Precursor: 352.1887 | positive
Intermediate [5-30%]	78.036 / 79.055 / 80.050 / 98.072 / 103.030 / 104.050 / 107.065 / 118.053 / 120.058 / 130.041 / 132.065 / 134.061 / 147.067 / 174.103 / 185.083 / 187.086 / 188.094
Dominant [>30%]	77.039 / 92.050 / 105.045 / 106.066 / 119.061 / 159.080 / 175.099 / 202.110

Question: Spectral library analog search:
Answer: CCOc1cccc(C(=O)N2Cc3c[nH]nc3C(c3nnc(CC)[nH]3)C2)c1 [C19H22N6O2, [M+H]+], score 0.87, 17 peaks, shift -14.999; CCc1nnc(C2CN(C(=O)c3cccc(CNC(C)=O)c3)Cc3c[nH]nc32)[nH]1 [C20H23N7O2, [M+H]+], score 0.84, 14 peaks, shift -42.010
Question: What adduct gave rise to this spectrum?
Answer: [M+H]+
Question: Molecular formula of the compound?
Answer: C18H21N7O
Question: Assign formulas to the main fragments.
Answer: 202.110 C10H12N5+, 175.099 C9H11N4+, 106.066 C7H8N+
Question: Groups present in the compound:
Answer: amide; pyridine; pyrazole
Question: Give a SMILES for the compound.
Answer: CCc1nnc(C2CN(C(=O)c3cncc(CC)c3)Cc3c[nH]nc32)[nH]1
Question: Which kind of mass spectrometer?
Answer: Bruker timsTOF Pro 2
Question: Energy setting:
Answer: 60 eV
Question: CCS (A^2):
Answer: 186.5
